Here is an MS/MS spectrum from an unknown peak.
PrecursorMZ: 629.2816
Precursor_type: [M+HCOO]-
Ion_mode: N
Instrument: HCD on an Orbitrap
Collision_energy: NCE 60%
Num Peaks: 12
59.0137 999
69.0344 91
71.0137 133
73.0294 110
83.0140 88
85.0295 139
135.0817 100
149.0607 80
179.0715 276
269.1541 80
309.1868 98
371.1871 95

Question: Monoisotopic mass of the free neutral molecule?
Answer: 584.2833
Question: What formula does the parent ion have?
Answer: C30H45O14-
Question: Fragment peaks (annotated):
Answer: 179.0715 C10H11O3-, 85.0295 C4H5O2-, 73.0294 C3H5O2-, 71.0137 C3H3O2-, 59.0137 C2H3O2-
Question: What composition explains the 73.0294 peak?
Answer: C3H5O2-
Question: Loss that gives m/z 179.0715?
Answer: C20H34O11
Question: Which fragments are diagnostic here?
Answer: 59.0137 = acetate or sugar cross-ring ion
Question: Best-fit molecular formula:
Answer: C29H44O12
Question: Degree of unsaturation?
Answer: 8
Question: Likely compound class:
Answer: Steroid lactones
Question: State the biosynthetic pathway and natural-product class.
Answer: Terpenoids; Steroids
Question: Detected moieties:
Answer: lactone; alcohol; glycoside; steroid-type tetracycle
Question: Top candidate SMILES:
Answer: CC1OC(OC2CC(O)C3(CO)C4C(O)CC5(C)C(C6=CC(=O)OC6)CCC5(O)C4CCC3(O)C2)C(O)C(O)C1O
Question: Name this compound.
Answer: ouabain
Question: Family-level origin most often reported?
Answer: Apocynaceae
